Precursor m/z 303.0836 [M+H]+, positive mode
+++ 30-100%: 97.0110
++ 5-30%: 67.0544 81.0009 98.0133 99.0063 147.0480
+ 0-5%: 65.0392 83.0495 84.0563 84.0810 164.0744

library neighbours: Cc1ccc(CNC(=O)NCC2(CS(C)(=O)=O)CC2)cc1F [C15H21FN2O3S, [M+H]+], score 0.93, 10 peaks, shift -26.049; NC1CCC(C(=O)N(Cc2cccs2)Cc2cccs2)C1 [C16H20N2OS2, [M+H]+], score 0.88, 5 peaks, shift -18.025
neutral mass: 302.0759
candidate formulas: C12H18N2O3S2 (+1.5 ppm), C17H15FO2S (-4.5 ppm), C12H18F4S2 (-7.6 ppm), C10H9F3N6O2 (+8.0 ppm); 59 CHNOPSFCl formulas within 10 ppm
formula: C12H18N2O3S2
precursor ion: C12H19N2O3S2+
fragments: 147.0480 C6H11O2S+, 97.0110 C5H5S+, 67.0544 C5H7+
smiles: CS(=O)(=O)CC1(CNC(=O)NCc2cccs2)CC1
name: 3-{[1-(methanesulfonylmethyl)cyclopropyl]methyl}-1-[(thiophen-2-yl)methyl]urea
instrument: Bruker timsTOF Pro 2
collision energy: 40 eV
ccs: 162.7
